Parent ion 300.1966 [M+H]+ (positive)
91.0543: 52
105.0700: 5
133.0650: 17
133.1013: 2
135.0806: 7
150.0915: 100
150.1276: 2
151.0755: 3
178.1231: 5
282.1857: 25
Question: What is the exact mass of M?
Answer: 299.1885
Question: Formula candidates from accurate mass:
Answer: C12H25N7S (+0.4 ppm), C10H27FN5O2P (+2.3 ppm), C19H25NO2 (+2.7 ppm), C9H26FN7OS (-3.5 ppm); 9 CHNOPSFCl formulas within 5 ppm
Question: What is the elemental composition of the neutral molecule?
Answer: C19H25NO2
Question: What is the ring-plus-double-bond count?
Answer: 8
Question: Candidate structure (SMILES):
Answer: C(C)(CCc1ccccc1)NC(C)C(O)c1ccc(O)cc1
Question: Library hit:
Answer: Lopac-N-153
Question: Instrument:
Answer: Orbitrap ID-X
Question: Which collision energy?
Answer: 30% (normalized)
